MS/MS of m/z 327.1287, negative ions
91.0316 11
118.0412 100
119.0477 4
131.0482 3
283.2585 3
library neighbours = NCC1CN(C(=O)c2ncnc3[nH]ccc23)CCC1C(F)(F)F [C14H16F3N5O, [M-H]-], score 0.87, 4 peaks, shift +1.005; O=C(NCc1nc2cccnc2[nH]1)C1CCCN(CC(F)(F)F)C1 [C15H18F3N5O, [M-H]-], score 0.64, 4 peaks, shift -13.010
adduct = [M-H]-
neutral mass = 328.1358
formula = C17H20N4OS
groups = tertiary amine, nitrile, pyridine, morpholine, thiophene
smiles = Cc1ccc(C(CNc2ccc(C#N)cn2)N2CCOCC2)s1
instrument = Bruker timsTOF Pro 2
collision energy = 40 eV
ccs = 184.1
